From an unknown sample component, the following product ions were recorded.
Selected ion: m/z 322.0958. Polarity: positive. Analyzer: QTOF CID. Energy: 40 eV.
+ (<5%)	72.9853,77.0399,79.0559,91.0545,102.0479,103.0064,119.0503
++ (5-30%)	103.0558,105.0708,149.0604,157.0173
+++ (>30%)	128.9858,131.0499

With [M+H]+ as the ion type, we get M = 322.0958 - 1.0073 = 321.0885.
68 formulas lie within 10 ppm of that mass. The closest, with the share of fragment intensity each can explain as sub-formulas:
C15H16ClN3O3 +1.6 ppm, 100%
C14H16N3O4P +2.1 ppm, 100%
C13H15N5O3S -3.2 ppm, 100%
The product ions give C15H16ClN3O3 and C14H16N3O4P the same support; formula: C15H16ClN3O3 (+1.6 ppm, RDBE 9).
The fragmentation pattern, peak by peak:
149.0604 C9H9O2+, loss of C6H8ClN3O
131.0499 C9H7O+, loss of C6H10ClN3O2
128.9858 C4H2ClN2O+, loss of C11H15NO2
105.0708 C8H9+, loss of C7H8ClN3O3
103.0558 C8H7+, loss of C7H10ClN3O3
Answer: 4-{2-[(4-chloro-1-ethyl-1H-pyrazol-5-yl)formamido]ethyl}benzoic acid; C15H16ClN3O3; CCn1ncc(Cl)c1C(=O)NCCc1ccc(C(=O)O)cc1
